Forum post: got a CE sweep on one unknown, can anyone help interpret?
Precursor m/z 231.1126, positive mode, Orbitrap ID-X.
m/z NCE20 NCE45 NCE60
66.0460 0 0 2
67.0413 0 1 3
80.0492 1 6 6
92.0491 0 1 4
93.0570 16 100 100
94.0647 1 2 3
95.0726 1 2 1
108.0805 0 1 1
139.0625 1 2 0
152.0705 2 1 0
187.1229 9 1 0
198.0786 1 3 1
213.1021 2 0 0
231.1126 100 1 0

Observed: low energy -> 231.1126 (C13H15N2O2+) base peak; high energy -> 93.0570 (C6H7N+) base peak.
adduct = [M+H]+
fragments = 93.0570 C6H7N+
formula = C13H14N2O2
smiles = Cc1cc(C(=O)O)c(C)n1Cc1ccncc1
